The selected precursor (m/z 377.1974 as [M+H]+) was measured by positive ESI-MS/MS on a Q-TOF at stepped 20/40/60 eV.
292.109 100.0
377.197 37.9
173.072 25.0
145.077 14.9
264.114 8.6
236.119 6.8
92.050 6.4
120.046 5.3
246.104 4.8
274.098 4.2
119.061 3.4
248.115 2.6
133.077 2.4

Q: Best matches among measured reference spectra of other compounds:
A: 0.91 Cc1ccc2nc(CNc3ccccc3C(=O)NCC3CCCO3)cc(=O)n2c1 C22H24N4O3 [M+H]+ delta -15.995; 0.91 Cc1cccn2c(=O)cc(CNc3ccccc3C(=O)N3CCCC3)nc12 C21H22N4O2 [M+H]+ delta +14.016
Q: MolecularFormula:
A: C22H24N4O2
Q: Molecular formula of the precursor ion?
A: C22H25N4O2+
Q: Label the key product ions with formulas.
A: 292.109 C17H14N3O2+, 264.114 C16H14N3O+, 236.119 C15H14N3+, 173.072 C10H9N2O+, 145.077 C9H9N2+
Q: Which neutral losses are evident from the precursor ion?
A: C5H11N (piperidine) to 292.109
Q: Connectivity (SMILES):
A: O=c1cc(CNc2ccccc2C(=O)N2CCCCC2)nc2c(C)cccn12
Q: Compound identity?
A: 9-methyl-2-({[2-(piperidine-1-carbonyl)phenyl]amino}methyl)-4H-pyrido[1,2-a]pyrimidin-4-one
